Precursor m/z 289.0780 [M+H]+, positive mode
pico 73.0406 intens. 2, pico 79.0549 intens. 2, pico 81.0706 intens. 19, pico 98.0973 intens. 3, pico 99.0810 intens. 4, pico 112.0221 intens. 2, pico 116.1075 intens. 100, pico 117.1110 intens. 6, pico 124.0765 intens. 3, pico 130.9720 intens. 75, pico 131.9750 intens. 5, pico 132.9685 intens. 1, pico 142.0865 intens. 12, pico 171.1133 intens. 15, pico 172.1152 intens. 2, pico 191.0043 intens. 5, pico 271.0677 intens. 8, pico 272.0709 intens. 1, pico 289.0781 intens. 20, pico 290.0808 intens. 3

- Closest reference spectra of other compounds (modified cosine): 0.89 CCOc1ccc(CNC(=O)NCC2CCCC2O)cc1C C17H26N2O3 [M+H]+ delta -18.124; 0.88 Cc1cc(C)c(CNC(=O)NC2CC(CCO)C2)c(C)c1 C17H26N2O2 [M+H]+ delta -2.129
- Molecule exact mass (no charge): 288.0699
- Neutral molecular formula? C12H17ClN2O2S
- Functional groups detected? alcohol; urea; thiophene; aryl chloride
- Enter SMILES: N(C(=O)NCc1ccc(Cl)s1)C1CCC(CO)C1
- Instrument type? Bruker timsTOF Pro 2
- Energy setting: 20 eV
- CCS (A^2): 166.7
